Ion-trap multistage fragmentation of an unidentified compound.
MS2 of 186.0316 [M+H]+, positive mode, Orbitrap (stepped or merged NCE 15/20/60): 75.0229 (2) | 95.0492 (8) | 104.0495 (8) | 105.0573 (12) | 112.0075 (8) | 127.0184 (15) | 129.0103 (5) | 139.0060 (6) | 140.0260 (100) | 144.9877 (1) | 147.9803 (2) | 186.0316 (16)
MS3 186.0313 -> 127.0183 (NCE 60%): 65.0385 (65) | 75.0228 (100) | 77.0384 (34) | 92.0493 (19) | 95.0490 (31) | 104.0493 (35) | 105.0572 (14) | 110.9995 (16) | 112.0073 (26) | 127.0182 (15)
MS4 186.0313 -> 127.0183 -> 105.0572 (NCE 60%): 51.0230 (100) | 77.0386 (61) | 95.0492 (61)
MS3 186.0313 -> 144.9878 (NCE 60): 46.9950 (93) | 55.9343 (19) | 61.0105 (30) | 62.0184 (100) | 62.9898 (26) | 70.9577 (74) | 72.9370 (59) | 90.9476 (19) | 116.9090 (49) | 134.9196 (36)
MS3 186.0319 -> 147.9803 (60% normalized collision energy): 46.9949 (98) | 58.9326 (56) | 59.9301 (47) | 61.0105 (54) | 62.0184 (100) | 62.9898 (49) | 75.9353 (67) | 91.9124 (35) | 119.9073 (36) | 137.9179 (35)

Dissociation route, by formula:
C8H9ClNO2+ -(C2H3O2)-> C6H6ClN+
Question: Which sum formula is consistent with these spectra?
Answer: C8H8ClNO2
Question: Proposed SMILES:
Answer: O=C(O)CNc1ccc(Cl)cc1
